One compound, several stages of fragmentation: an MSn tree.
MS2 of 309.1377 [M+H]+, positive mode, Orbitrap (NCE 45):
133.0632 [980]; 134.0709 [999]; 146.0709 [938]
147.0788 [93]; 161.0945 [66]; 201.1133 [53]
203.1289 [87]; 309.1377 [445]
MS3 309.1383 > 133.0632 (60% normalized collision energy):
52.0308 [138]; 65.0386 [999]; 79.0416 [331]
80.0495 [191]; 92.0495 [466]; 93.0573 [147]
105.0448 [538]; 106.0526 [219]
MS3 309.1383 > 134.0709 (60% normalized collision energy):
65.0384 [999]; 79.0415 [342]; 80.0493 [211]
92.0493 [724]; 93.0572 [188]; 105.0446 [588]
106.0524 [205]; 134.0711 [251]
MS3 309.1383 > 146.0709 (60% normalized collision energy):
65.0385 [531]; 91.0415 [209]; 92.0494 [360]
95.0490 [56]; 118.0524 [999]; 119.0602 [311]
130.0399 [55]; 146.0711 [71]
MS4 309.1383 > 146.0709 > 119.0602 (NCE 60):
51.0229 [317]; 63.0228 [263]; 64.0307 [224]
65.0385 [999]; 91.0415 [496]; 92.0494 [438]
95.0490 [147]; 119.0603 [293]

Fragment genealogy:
C14H21N4O2S+ -(C7H14NO2S)-> C7H7N3+
C14H21N4O2S+ -(C7H13NO2S)-> C7H8N3+
C14H21N4O2S+ -(C6H13NO2S)-> C8H8N3+ -(CHN)-> C7H7N2+
Formula	C14H20N4O2S
Smiles	CCCS(=O)(=O)N1CCN(c2nc3ccccc3[nH]2)CC1
